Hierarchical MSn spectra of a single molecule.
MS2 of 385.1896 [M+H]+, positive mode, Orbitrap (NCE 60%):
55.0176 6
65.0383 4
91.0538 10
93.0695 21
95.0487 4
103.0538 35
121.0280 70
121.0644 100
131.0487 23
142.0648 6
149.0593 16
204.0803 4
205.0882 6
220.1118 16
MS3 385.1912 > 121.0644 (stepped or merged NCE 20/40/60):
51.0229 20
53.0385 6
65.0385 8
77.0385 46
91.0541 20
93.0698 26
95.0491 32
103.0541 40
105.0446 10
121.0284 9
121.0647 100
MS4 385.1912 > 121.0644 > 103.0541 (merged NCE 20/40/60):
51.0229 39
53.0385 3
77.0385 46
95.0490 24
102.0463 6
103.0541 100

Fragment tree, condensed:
C25H25N2O2+ -(C17H16N2O)-> C8H9O+ -(H2O)-> C8H7+
Formula: C25H24N2O2
Smiles: CCOc1ccccc1C(=O)NCC(c1ccccc1)c1c[nH]c2ccccc12
